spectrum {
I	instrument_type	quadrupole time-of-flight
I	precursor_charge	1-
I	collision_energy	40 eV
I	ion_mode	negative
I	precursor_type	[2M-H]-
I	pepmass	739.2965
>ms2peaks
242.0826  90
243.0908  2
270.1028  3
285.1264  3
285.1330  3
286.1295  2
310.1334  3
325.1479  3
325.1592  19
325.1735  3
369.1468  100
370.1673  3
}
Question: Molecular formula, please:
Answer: C20H22N2O5
Question: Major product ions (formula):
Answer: 369.1468 C20H21N2O5-, 285.1264 C16H17N2O3-
Question: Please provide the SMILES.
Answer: C1COC(CC(=O)O)CN1C(=O)c1ccccc1Nc1ccc(OC)cc1
